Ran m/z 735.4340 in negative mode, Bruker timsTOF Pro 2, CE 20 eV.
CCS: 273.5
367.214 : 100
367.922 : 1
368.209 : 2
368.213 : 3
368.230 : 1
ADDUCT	[2M-H]-
FORMULA	C21H28N4O2
